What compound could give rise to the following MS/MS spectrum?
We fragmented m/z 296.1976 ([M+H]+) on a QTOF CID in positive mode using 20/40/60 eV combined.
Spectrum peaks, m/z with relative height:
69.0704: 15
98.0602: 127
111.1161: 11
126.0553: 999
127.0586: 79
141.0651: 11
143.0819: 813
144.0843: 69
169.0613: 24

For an [M+H]+ ion, the uncharged species has mass 296.1976 - 1.0073 = 295.1903 Da.
We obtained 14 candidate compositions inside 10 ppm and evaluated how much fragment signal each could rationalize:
C8H25N9OS +0.2 ppm, 53%
C15H25N3O3 +2.5 ppm, 93%
C10H26ClN7O +5.4 ppm, 49%
Record: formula C15H25N3O3; mass accuracy +2.5 ppm; RDBE 5; chosen by fragment support.
Interpreting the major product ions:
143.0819 C6H11N2O2+, loss of C9H15NO
126.0553 C6H8NO2+, loss of C9H18N2O
98.0602 C5H8NO+, loss of C10H18N2O2
Explained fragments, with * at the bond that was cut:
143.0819 *NCCN1C(=O)CCC1=O
126.0553 *CCN1C(=O)CCC1=O
Hit: 3-[2-(2,5-dioxopyrrolidin-1-yl)ethyl]-1-(4-methylcycloheptyl)urea, C15H25N3O3, CC1CCCC(NC(=O)NCCN2C(=O)CCC2=O)CC1
